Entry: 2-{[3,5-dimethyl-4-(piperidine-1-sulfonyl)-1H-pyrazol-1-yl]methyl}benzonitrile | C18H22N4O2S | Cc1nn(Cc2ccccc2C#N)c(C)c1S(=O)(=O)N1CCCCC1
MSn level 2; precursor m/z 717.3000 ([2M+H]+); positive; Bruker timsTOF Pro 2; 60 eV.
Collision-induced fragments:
84.081 [5%](C5H10N+) 116.050 [8%](C8H6N+) 148.044 [12%](C5H10NO2S+) 274.065 [100%](C13H12N3O2S+) 276.060 [4%].
CCS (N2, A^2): 256.9
